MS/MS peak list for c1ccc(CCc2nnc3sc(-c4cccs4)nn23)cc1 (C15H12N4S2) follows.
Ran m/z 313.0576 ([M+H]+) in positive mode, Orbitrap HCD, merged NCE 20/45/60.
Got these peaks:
>30%: 123.0007 313.0574 [C15H13N4S2+] | 5-30%: 79.0286 91.0538 [C7H7+] 95.9898 124.0086 126.9666 222.0029 [C8H6N4S2+]
